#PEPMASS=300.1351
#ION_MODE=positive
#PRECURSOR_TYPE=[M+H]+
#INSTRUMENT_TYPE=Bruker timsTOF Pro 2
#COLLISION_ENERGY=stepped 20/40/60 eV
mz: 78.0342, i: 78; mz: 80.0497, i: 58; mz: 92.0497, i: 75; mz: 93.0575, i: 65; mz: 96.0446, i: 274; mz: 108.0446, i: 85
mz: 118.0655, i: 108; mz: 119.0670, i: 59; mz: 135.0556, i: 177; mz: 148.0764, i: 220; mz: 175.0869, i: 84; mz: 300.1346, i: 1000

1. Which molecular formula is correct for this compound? C16H17N3O3
2. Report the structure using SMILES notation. O=C(COc1cccnc1)NC1CCOC1c1cccnc1
3. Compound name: N-[(2R,3S)-2-(pyridin-3-yl)oxolan-3-yl]-2-(pyridin-3-yloxy)acetamide
